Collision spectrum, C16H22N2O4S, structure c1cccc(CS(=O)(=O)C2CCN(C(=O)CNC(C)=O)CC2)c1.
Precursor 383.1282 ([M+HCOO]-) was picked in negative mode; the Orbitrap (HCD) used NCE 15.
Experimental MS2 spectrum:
{44.998, 1.000}  {155.016, 0.205}  {337.122, 0.277}(C16H21N2O4S-)
